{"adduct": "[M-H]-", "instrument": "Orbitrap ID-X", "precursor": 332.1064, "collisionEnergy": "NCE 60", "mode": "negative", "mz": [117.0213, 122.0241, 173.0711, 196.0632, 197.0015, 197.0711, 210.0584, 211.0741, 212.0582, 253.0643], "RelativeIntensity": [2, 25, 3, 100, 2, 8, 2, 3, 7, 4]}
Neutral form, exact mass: 333.1147. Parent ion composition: C16H18N3O3S-. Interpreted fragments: 253.0643 C11H13N2O3S-, 197.0711 C12H9N2O-, 196.0632 C12H8N2O-. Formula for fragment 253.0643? C11H13N2O3S-. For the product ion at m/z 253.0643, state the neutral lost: C5H5N. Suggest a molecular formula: C16H19N3O3S. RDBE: 9. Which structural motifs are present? amide; sulfonamide; benzene ring; pyridine. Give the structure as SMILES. CC(C)(C)NS(=O)(=O)c1ccc(NC(=O)c2ccncc2)cc1.
